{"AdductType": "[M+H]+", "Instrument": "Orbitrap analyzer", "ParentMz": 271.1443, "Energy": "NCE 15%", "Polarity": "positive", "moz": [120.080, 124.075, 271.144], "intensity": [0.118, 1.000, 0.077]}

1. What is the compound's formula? C16H18N2O2
2. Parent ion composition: C16H19N2O2+
3. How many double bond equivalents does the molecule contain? 9
4. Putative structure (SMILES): Cc1ccc(C2NC(Cc3ccccc3)C(=O)N2C)o1
